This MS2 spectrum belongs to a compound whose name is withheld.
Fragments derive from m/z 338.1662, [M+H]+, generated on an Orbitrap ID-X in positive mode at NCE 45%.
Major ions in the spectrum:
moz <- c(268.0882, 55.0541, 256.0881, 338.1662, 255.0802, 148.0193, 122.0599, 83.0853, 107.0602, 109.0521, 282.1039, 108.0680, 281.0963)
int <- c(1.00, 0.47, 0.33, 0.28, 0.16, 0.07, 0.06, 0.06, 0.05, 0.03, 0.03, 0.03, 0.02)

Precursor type [M+H]+; M(neutral) = 338.1662 - 1.0073 = 337.1589 Da.
Accurate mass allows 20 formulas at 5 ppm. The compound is C20H20FN3O (-0.3 ppm, 12 rings plus double bonds).
Peak-by-peak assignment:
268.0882 C15H11FN3O+, loss of C5H10
256.0881 C14H11FN3O+, loss of C6H10
148.0193 C8H3FNO+, loss of C12H18N2
122.0599 C7H8NO+, loss of C13H13FN2
107.0602 C6H7N2+, loss of C14H14FNO
83.0853 C6H11+, loss of C14H10FN3O
55.0541 C4H7+, loss of C16H14FN3O
Substructure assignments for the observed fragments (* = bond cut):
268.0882 *CN(*)c1ccc(NC(=O)c2ccc(C#N)cc2F)cc1
256.0881 *N(*)c1ccc(NC(=O)c2ccc(C#N)cc2F)cc1
148.0193 *C(=O)c1ccc(C#N)cc1F
122.0599 *C(=O)Nc1ccc(*)cc1
Confirmed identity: 4-cyano-2-fluoro-N-[4-(2-methylpiperidin-1-yl)phenyl]benzamide, C20H20FN3O, CC1CCCCN1c1ccc(NC(=O)c2ccc(C#N)cc2F)cc1
